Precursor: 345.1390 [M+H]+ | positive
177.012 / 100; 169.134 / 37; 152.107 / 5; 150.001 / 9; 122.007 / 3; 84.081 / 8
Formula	C17H20N4O2S
Precursor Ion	C17H21N4O2S+
Diagnostic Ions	84.081 = tetrahydropyridinium (piperidine type)
Smiles	O=C1CCCN1C1CCN(C(=O)c2c[nH]nc2-c2ccsc2)CC1
Instrument	Bruker timsTOF Pro 2
Collision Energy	40 eV
Ccs	178.7
